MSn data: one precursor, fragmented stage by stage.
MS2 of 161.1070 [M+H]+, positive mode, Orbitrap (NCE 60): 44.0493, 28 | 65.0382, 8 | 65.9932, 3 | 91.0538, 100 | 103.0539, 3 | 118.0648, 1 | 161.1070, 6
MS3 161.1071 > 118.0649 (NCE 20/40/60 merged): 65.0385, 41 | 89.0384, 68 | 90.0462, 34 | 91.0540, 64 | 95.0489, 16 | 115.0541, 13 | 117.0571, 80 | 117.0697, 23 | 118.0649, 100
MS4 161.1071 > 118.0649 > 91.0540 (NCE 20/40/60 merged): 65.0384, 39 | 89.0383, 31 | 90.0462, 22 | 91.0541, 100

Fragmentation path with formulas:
C10H13N2+ -(C2H5N)-> C8H8N+ -(CHN)-> C7H7+
1. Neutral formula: C10H12N2
2. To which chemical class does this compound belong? Benzenoids / Benzene and substituted derivatives
3. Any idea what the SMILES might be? c1ccc(CC2=NCCN2)cc1
